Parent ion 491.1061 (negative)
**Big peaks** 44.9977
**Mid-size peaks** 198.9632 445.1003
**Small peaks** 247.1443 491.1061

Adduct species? [M+HCOO]-. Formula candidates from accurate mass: C20H22N4O4S2 (-0.8 ppm), C21H23F4O2PS (-3.0 ppm), C12H20F6N4O5S (+4.6 ppm), C16H24ClN6O3PS (+5.0 ppm); 168 CHNOPSFCl formulas within 5 ppm. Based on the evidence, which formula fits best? C20H22N4O4S2. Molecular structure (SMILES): COc1cccc(CNC(=O)C2CCCN(S(=O)(=O)c3cccc4nsnc34)C2)c1. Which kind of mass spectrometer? Orbitrap ID-X. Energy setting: NCE 15%.
